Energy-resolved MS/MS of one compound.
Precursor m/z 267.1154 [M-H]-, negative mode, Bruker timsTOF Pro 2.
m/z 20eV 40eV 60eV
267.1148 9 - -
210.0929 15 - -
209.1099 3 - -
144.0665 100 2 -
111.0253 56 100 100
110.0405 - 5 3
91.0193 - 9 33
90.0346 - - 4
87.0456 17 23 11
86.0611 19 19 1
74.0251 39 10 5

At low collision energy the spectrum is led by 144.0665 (C6H10NO3-); at high energy, 111.0253 (C6H4FO-) takes over.
MolecularFormula:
C13H17FN2O3
Report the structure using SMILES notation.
CC(C)(CNC(=O)COc1cccc(F)c1)C(N)=O
Name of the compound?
3-[2-(3-fluorophenoxy)acetamido]-2,2-dimethylpropanamide
